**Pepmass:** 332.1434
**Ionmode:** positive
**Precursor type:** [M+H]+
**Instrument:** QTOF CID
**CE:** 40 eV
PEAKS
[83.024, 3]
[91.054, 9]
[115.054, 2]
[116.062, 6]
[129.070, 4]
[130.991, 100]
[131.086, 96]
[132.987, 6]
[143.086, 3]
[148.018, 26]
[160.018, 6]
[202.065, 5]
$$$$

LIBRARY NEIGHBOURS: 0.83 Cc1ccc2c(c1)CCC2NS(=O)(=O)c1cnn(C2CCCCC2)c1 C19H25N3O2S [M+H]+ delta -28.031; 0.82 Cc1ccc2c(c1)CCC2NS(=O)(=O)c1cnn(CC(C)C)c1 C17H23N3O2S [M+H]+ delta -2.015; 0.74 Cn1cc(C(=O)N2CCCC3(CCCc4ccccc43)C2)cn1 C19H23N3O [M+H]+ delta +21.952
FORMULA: C17H21N3O2S
PRECURSOR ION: C17H22N3O2S+
FRAGMENTS: 202.065 C7H12N3O2S+, 148.018 C3H6N3O2S+, 131.086 C10H11+, 130.991 C3H3N2O2S+, 129.070 C10H9+, 116.062 C9H8+, 91.054 C7H7+
GROUPS: sulfonamide; benzene ring; pyrazole
SMILES: Cc1ccc2c(c1)CCC2NS(=O)(=O)c1cnn(C2CCC2)c1
NAME: 1-cyclobutyl-N-(5-methyl-2,3-dihydro-1H-inden-1-yl)-1H-pyrazole-4-sulfonamide
